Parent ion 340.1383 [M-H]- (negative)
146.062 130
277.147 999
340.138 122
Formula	C20H23NO2S
Fragments	277.147 C19H19NO-, 146.062 C9H8NO-
Smiles	Cc1c(CS(C)=O)cccc1NC(=O)C1CCCc2ccccc21
Instrument	Bruker timsTOF Pro 2
Collision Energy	20 eV
Ccs	187.7
